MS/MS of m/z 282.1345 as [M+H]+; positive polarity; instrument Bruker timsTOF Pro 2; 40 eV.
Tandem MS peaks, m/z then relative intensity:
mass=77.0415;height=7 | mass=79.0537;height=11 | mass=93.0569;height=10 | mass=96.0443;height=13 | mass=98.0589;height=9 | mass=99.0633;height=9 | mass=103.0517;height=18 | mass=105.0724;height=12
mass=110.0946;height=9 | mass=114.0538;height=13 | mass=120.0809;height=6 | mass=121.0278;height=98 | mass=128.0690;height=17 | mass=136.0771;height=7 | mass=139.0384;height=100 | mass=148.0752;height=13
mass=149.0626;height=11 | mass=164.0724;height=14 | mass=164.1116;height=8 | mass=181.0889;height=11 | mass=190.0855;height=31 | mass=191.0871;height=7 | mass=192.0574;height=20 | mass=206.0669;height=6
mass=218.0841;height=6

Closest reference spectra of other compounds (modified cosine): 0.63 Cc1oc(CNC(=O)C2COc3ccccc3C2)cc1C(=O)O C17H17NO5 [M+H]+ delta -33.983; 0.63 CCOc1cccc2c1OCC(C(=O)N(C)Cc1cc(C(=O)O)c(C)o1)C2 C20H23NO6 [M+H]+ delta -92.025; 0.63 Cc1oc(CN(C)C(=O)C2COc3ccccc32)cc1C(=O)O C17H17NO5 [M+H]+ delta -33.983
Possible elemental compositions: C15H15N5O (-1.6 ppm), C14H19NO5 (+3.2 ppm), C11H23NO5S (-8.8 ppm); 17 CHNOPSFCl formulas within 10 ppm
What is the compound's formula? C14H19NO5
Report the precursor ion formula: C14H20NO5+
Elucidated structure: CCOC1CC1C(=O)N(C)Cc1cc(C(=O)O)c(C)o1
Annotated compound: 5-{[1-(2-ethoxycyclopropyl)-N-methylformamido]methyl}-2-methylfuran-3-carboxylic acid
